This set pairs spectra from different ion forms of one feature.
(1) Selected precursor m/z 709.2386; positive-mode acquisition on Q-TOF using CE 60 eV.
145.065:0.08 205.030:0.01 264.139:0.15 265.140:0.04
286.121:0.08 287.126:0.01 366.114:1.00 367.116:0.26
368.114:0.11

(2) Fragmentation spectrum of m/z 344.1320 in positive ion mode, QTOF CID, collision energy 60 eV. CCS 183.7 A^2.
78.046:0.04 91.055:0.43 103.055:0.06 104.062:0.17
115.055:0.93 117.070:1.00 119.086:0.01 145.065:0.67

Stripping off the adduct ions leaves 343.1247 from 709.2386 as [2M+Na]+; 343.1247 from 344.1320 as [M+H]+.
{"formula": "C19H21NO3S", "fragments": "from the [M+H]+ precursor, 145.065 C10H9O+, 117.070 C9H9+, 115.055 C9H7+, 104.062 C8H8+, 91.055 C7H7+", "smiles": "CS(=O)(=O)CC(NC(=O)c1ccc2c(c1)CCC2)c1ccccc1"}
